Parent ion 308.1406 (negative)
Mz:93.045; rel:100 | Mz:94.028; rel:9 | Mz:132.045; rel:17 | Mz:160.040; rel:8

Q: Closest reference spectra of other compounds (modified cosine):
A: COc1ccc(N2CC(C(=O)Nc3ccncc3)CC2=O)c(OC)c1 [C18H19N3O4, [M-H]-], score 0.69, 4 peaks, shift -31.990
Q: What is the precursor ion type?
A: [M-H]-
Q: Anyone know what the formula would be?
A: C18H19N3O2
Q: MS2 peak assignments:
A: 132.045 C8H6NO-, 94.028 C5H4NO-, 93.045 C5H5N2-
Q: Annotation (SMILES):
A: c1(C(C)N2CC(C(=O)Nc3ccccn3)CC2=O)ccccc1
Q: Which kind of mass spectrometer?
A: Bruker timsTOF Pro 2
Q: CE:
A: 40 eV
Q: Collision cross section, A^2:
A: 176.2
